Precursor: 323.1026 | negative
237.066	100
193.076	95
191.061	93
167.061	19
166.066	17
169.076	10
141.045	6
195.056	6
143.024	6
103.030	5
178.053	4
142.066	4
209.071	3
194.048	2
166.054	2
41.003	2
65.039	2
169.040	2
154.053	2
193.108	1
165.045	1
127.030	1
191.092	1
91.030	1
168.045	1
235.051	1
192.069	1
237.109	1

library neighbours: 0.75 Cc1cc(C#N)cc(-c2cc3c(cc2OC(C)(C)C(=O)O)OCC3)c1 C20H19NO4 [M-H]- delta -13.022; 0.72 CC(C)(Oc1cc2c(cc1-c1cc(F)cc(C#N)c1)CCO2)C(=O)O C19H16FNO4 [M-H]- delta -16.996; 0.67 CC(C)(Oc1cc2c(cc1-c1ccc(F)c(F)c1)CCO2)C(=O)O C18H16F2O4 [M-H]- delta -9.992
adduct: [M-H]-
candidate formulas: C11H18F6N2S (+1.2 ppm), C15H20ClF3O2 (-1.6 ppm), C18H19ClF2O (+1.9 ppm), C18H16N2O4 (-3.5 ppm), C14H12N8O2 (+4.8 ppm); 31 CHNOPSFCl formulas within 5 ppm
formula: C18H16N2O4
precursor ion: C18H15N2O4-
smiles: CC(C)(Oc1cc2c(cc1-c1cncc(C#N)c1)CCO2)C(=O)O
name: 2-{[5-(5-cyanopyridin-3-yl)-2,3-dihydro-1-benzofuran-6-yl]oxy}-2-methylpropanoic acid
instrument: Orbitrap ID-X
collision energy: NCE 60%
